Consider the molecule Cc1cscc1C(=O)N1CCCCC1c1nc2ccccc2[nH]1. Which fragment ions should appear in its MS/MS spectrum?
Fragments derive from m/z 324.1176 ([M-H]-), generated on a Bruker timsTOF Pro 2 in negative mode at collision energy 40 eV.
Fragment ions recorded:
97.0119,22 C5H5S-; 117.0449,9 C7H5N2-; 130.0529,8 C8H6N2-; 131.0611,11 C8H7N2-; 140.0171,18 C6H6NOS-; 156.0687,5 C10H8N2-;
167.0612,29 C11H7N2-; 171.0923,6 C11H11N2-; 183.0927,100 C12H11N2-; 198.1032,12 C12H12N3-; 206.0645,10 C11H12NOS-; 226.0993,17 C13H12N3O-;
250.0988,5; 288.1145,6; 290.1309,30; 324.1191,26 C18H18N3OS-
CCS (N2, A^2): 179.8
